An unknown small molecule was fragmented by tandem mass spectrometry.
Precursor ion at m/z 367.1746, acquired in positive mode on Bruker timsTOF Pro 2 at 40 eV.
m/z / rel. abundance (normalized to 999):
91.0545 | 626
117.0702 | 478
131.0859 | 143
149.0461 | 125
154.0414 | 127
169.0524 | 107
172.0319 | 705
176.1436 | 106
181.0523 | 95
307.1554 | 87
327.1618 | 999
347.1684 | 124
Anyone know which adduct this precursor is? [M+H]+
Neutral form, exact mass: 366.1667
Composition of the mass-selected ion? C18H22F3N4O+
Q: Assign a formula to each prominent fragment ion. 327.1618 C18H20FN4O+, 172.0319 C6H4F2N3O+, 131.0859 C10H11+, 117.0702 C9H9+, 91.0545 C7H7+
Fragment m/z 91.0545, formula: C7H7+
m/z 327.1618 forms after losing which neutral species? F2H2
Diagnostic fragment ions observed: 91.0545 = benzyl/tropylium
Provide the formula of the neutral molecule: C18H21F3N4O
Number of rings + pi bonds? 9
What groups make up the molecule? urea; benzene ring; piperidine; pyrazole; trifluoromethyl
SMILES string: Cn1cc(NC(=O)N2CCC(Cc3ccccc3)CC2)c(C(F)(F)F)n1
